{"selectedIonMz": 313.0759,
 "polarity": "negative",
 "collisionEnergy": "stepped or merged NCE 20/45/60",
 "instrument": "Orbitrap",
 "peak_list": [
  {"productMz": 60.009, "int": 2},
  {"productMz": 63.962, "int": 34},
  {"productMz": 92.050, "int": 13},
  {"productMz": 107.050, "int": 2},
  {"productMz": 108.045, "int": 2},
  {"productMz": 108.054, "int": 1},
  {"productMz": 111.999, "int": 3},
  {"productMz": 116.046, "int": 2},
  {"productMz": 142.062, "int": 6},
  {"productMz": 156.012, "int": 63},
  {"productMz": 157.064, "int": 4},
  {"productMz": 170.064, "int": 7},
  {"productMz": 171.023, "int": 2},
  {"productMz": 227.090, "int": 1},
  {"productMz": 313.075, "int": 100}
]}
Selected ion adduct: [M-H]-
What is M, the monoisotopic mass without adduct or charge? 314.0837
Proposed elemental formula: C15H14N4O2S
Any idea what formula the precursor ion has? C15H13N4O2S-
Note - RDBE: 11
Translate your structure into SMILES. S(=O)(=O)(Nc1ccnn1-c1ccccc1)c1ccc(N)cc1
Record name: sulfaphenazole
